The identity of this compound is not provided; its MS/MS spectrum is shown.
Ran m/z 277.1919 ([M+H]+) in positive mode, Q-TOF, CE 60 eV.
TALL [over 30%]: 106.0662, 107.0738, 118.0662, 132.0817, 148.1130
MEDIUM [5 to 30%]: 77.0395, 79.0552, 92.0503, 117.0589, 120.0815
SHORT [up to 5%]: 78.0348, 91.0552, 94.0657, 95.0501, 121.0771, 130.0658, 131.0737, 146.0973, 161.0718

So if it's [M+H]+, the molecule itself is 277.1919 - 1.0073 = 276.1846 Da.
Exam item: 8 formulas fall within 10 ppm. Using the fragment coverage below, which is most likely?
C9H24N8S +0.6 ppm, 21%
C16H24N2O2 +3.1 ppm, 96%
C9H21FN8O +8.6 ppm, 35%
Top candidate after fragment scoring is C16H24N2O2 at +3.1 ppm with RDBE 6.
Fragment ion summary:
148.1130 C10H14N+, loss of C6H11NO2
132.0817 C9H10N+, loss of C7H15NO2
120.0815 C8H10N+, loss of C8H15NO2
107.0738 C7H9N+, loss of C9H16NO2
106.0662 C7H8N+, loss of C9H17NO2
92.0503 C6H6N+, loss of C10H19NO2
91.0552 C7H7+, loss of C9H18N2O2
79.0552 C6H7+, loss of C10H18N2O2
77.0395 C6H5+, loss of C10H20N2O2
The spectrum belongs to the C16H24N2O2 compound Cc1cccnc1C(NC(=O)C1CC(C)(O)C1)C(C)C.
